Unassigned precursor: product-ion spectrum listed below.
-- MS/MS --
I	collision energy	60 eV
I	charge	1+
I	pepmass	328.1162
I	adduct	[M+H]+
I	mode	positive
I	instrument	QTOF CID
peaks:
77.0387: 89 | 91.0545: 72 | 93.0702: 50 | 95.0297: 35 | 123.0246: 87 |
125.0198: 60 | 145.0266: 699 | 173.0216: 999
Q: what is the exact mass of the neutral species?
327.1082
Formula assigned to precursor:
C16H17F3NO3+
Determine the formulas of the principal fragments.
173.0216 C8H4F3O+, 145.0266 C7H4F3+, 77.0387 C6H5+
State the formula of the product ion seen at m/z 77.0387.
C6H5+
Precursor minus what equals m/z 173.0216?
C8H13NO2
Substructure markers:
91.0545 = benzyl/tropylium, 77.0387 = phenyl
Which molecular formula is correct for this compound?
C16H16F3NO3
DBE:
8
Identify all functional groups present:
carboxylic acid, amide, benzene ring, piperidine, aryl fluoride
Resolved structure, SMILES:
O=C(O)C1CC2CCC1N(C(=O)c1ccc(C(F)F)cc1F)C2
Compound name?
2-[4-(difluoromethyl)-2-fluorobenzoyl]-2-azabicyclo[2.2.2]octane-6-carboxylic acid
